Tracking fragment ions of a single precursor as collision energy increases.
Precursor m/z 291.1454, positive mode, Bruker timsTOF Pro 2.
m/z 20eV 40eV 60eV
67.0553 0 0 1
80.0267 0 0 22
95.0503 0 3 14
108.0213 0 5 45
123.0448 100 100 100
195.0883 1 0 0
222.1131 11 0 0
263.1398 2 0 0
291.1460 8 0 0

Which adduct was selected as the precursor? [M+H]+
Fragmentation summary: 222.1131 C12H16NO3+, 123.0448 C7H7O2+, 95.0503 C6H7O+
What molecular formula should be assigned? C14H18N4O3
Putative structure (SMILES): CCc1occc1C(=O)N1CCOC(Cn2ccnn2)C1
